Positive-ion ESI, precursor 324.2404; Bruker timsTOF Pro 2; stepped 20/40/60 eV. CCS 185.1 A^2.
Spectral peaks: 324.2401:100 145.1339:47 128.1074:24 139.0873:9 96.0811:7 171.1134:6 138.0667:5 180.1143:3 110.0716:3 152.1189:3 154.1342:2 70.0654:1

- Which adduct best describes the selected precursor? [M+H]+
- Give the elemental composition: C16H29N5O2
- Please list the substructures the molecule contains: methoxy, tertiary amine, urea, pyrrolidine, pyrazole
- What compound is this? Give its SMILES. COCCN1CCC(NC(=O)Nc2c(C)nn(C(C)C)c2C)C1
